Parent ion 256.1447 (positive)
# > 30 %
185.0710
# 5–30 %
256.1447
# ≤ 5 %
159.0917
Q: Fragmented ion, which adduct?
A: [M+H]+
Q: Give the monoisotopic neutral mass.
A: 255.1372
Q: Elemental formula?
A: C15H17N3O
Q: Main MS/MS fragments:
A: 185.0710 C11H9N2O+, 159.0917 C10H11N2+
Q: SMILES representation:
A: O=C(NCc1ccc2ncccc2c1)NCC1CC1
Q: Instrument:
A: Orbitrap ID-X
Q: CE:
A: 30% (normalized)
